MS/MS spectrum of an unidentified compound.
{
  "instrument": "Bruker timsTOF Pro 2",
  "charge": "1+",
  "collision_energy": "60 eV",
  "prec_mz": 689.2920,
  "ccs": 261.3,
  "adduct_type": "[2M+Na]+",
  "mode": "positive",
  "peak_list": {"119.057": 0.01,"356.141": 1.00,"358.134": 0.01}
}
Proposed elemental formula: C17H23N3O2S. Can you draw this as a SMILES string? O=S(=O)(c1cn(C)c(C)n1)N1Cc2cccc(C)c2CC1(C)C. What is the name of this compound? 2-[(1,2-dimethyl-1H-imidazol-4-yl)sulfonyl]-3,3,5-trimethyl-1,2,3,4-tetrahydroisoquinoline.
